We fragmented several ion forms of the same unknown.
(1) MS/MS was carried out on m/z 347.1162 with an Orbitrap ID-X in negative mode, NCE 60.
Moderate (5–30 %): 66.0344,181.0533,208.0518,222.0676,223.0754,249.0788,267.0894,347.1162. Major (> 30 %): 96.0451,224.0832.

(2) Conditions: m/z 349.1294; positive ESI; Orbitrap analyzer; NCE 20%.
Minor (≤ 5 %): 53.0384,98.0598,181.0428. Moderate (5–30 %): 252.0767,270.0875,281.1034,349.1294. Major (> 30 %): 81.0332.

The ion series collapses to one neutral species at 348.1235 from 347.1162 as [M-H]-, 348.1221 from 349.1294 as [M+H]+.
- State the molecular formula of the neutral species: C19H16N4O3
- Assigned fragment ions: from the [M-H]- precursor, 267.0894 C14H11N4O2-, 249.0788 C14H9N4O-, 224.0832 C13H10N3O-, 222.0676 C13H8N3O-, 96.0451 C5H6NO-
- What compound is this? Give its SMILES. c1ccc(-n2nc(C)c3c(=O)c(C(=O)NCc4ccco4)c[nH]c32)cc1
